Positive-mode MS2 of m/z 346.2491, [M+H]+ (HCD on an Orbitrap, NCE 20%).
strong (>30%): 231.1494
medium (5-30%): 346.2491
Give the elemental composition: C20H31N3O2. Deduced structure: N1(CCc2ccccc2)CCC(CNC(=O)N(C)C2CCOCC2)C1.
